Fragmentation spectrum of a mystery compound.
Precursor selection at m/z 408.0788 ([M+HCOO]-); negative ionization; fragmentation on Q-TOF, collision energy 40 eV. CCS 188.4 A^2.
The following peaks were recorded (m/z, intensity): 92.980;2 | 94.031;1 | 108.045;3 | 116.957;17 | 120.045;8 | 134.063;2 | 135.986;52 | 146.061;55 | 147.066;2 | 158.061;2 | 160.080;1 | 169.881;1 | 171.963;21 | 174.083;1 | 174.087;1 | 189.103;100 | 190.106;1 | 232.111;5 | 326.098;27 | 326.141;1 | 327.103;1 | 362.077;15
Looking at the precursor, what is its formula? C18H19ClN3O4S-. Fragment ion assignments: 362.077 C17H17ClN3O2S-, 326.098 C17H16N3O2S-, 189.103 C11H13N2O-, 171.963 C6H3ClNOS-, 146.061 C9H8NO-, 135.986 C6H2NOS-, 120.045 C7H6NO-, 116.957 C4H2ClS-. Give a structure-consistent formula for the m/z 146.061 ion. C9H8NO-. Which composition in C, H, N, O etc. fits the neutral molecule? C17H18ClN3O2S. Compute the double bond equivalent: 10. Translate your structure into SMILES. O=C(NCc1ccc(Cl)s1)N1CC2CC(C1)c1cccc(=O)n1C2.
